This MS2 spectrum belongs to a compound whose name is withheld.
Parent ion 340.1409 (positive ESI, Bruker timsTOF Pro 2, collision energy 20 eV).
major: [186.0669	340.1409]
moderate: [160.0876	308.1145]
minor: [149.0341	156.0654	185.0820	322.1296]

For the [M+H]+ case the neutral comes to 340.1409 - 1.0073 = 339.1336 Da.
Of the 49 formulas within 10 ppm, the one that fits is C17H17N5O3 (+1.4 ppm, RDBE 12).
Fragments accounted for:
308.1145 C16H14N5O2+, loss of methanol (CH4O)
186.0669 C10H8N3O+, loss of C7H10N2O2
160.0876 C9H10N3+, loss of C8H8N2O3
Portions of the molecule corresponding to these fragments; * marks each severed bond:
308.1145 *C(=O)c1cc(NC(=O)c2cnn(-c3ccccn3)c2C)cn1C
186.0669 *C(=O)c1cnn(-c2ccccn2)c1C
160.0876 *c1cnn(-c2ccccn2)c1C
Candidate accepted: c1nn(-c2ccccn2)c(C)c1C(=O)Nc1cc(C(=O)OC)n(C)c1, C17H17N5O3.
